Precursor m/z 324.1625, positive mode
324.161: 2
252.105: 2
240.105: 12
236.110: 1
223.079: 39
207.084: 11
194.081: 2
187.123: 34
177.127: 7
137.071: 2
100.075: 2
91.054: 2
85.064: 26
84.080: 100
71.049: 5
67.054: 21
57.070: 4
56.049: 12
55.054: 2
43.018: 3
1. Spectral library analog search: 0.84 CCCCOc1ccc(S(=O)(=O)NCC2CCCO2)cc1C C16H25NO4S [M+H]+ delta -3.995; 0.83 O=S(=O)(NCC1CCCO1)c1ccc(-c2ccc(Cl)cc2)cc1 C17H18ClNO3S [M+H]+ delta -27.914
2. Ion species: [M+H]+
3. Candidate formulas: C15H27F2NS2 (-0.2 ppm), C17H25NO3S (-0.9 ppm), C18H18FN5 (+1.9 ppm), C10H22FN7O2S (+3.9 ppm), C14H26FNO4S (-4.4 ppm); 13 CHNOPSFCl formulas within 5 ppm
4. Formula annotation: C17H25NO3S
5. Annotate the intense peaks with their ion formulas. 240.105 C12H18NO2S+; 223.079 C12H15O2S+; 85.064 C5H9O+; 84.080 C5H10N+; 67.054 C5H7+
6. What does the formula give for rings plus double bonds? 6
7. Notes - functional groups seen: sulfonamide, benzene ring
8. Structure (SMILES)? O=S(=O)(NCC1CCCO1)c1ccc(C2CCCCC2)cc1
9. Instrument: Orbitrap ID-X
10. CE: 30% (normalized)
